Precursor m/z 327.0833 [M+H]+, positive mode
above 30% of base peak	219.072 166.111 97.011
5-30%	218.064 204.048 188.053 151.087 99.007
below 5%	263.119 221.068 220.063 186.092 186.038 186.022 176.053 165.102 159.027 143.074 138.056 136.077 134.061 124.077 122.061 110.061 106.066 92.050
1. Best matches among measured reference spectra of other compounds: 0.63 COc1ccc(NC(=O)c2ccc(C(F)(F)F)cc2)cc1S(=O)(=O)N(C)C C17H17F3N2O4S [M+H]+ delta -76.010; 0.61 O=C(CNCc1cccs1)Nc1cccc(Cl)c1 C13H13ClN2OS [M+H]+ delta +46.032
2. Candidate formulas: C14H18N2O3S2 (+0.4 ppm), C17H14F4S (+2.4 ppm), C11H16F6O2S (-4.6 ppm), C18H14O6 (-9.2 ppm), C14H10F4N4O (-9.4 ppm); 86 CHNOPSFCl formulas within 10 ppm
3. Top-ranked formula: C14H18N2O3S2
4. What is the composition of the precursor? C14H19N2O3S2+
5. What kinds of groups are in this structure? methoxy, aniline nitrogen, sulfonamide, benzene ring, thiophene
6. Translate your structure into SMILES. COc1cc(NCc2ccsc2)ccc1S(=O)(=O)N(C)C
7. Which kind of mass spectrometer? Bruker timsTOF Pro 2
8. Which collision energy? stepped 20/40/60 eV
9. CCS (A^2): 168.8
